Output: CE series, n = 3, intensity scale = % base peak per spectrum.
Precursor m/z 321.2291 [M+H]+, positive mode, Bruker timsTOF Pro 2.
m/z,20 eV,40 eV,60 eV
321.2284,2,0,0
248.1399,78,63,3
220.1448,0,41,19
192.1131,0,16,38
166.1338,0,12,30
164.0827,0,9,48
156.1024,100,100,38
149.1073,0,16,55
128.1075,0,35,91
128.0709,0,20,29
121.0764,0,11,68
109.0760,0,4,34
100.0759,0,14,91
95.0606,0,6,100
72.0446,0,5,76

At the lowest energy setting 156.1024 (C8H14NO2+) is the base peak; at the highest, 95.0606 (C5H7N2+) is.
formula	C17H28N4O2
smiles	CCN(CC)C(=O)CCC(=O)N1CCC(c2ccnn2C)CC1
